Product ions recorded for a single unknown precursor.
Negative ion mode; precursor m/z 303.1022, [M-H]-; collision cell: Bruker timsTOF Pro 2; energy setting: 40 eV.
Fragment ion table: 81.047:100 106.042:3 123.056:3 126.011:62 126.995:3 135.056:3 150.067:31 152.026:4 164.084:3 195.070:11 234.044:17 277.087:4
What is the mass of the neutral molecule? 304.1091. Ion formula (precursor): C15H16ClN4O-. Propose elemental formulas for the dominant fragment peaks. 277.087 C13H14ClN4O-; 195.070 C10H12ClN2-; 164.084 C8H10N3O-; 150.067 C7H8N3O-; 135.056 C7H7N2O-; 126.011 C6H5ClN-; 123.056 C6H7N2O-; 81.047 C4H5N2-. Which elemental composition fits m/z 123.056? C6H7N2O-. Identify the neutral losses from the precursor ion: C2H2 (acetylene) to 277.087. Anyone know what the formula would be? C15H17ClN4O. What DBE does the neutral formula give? 9. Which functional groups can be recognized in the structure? amide, aniline nitrogen, benzene ring, piperazine, imidazole, aryl chloride. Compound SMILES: Cc1nc(C(=O)N2CCN(c3ccc(Cl)cc3)CC2)c[nH]1.
